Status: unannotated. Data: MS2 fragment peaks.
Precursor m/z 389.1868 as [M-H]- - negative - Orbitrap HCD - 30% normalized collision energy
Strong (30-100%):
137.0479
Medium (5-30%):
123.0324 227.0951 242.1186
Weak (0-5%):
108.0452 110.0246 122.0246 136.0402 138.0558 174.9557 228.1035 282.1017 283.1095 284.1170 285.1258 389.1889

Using [M-H]-, the arithmetic 389.1868 + 1.0073 gives 390.1941 Da for M.
Filtering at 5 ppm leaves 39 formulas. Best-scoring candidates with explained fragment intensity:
C14H24F2N8O3 +0.3 ppm, 95%
C24H26N2O3 -0.7 ppm, 97%
C15H28FN6O3P -1.0 ppm, 96%
C21H27FN2O4 -3.6 ppm, 97%
Candidate C24H26N2O3 preferred (-0.7 ppm, RDBE 13); candidates such as C21H27FN2O4 achieve the same coverage only with more heteroatom kinds.
Identify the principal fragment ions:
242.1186 C15H16NO2-, loss of C9H9NO
227.0951 C14H13NO2-, loss of C10H12NO
138.0558 C7H8NO2-, loss of C17H17NO
137.0479 C7H7NO2-, loss of C17H18NO
123.0324 C6H5NO2-, loss of C18H20NO
122.0246 C6H4NO2-, loss of C18H21NO
108.0452 C6H6NO-, loss of C18H19NO2
Candidate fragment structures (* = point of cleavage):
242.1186 *Cn1cc(OCc2ccc(C)cc2)c(=O)cc1C
227.0951 *n1cc(OCc2ccc(C)cc2)c(=O)cc1C
123.0324 *Oc1cn(*)c(C)cc1=O
122.0246 *Oc1cn(*)c(C)cc1=O
Annotation: Cc1ccc(COc2cn(CC(=O)NCCc3ccccc3)c(C)cc2=O)cc1, C24H26N2O3
